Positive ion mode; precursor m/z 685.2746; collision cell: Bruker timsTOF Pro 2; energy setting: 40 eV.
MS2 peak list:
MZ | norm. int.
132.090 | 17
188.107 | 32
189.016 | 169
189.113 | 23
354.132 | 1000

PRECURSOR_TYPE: [2M+Na]+
What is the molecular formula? C18H21NO5
What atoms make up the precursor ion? C36H42N2NaO10+
2D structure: Cc1coc(CC(=O)O)c1C(=O)N(C)c1ccc(OC(C)C)cc1
Name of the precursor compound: 2-(4-methyl-3-{methyl[4-(propan-2-yloxy)phenyl]carbamoyl}furan-2-yl)acetic acid
